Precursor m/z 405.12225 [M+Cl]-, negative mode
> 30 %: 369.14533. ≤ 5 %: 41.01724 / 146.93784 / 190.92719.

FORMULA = C20H22N2O5
PRECURSOR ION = C20H22ClN2O5-
SMILES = COC(=O)c1ccc(NC(=O)c2ccnc(OCC3CCOCC3)c2)cc1
INSTRUMENT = Orbitrap ID-X
COLLISION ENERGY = NCE 20%
